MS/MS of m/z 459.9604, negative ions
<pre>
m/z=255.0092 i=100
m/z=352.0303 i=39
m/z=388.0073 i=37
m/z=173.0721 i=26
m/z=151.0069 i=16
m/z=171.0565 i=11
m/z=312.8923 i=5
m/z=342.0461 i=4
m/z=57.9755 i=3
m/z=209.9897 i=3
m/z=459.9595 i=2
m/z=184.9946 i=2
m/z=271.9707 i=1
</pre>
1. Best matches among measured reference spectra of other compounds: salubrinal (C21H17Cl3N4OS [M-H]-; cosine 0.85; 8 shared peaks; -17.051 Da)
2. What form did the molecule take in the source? [M-H]-
3. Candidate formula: C18H15Cl4N3OS
4. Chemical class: Phenylpropanoids and polyketides > Cinnamic acids and derivatives > Cinnamic acid amides
5. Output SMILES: S=C(Nc1ccc(Cl)cc1)NC(NC(=O)C=Cc1ccccc1)C(Cl)(Cl)Cl
6. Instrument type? Orbitrap ID-X
7. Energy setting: NCE 15%
